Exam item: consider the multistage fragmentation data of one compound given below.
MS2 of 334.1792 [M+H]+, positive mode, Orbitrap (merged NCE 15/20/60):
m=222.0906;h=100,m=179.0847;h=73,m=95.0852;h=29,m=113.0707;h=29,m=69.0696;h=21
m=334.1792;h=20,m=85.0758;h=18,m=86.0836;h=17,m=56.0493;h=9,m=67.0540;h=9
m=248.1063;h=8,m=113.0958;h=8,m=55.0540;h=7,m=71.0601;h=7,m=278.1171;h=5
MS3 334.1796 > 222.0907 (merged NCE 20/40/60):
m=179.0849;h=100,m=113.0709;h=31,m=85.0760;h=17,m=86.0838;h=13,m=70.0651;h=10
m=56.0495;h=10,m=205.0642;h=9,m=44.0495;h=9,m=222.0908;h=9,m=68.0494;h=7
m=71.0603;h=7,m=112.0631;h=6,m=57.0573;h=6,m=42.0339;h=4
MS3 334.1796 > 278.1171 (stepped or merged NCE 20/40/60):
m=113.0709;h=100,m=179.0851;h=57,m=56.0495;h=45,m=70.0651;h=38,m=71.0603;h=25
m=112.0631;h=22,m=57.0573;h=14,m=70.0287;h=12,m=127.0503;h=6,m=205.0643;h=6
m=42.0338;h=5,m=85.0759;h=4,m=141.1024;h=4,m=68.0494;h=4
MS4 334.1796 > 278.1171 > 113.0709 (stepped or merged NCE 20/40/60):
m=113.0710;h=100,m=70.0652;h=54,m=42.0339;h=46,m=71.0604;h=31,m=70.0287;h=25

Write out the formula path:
C14H28N3O4S+ -(C7H12O)-> C7H16N3O3S+
C14H28N3O4S+ -(C4H8)-> C10H20N3O4S+ -(C5H11NO3S)-> C5H9N2O+
1. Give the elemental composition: C14H27N3O4S
2. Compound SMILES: CCS(=O)(=O)N1CCN(C(=O)NC2CCOC(C)(C)C2)CC1
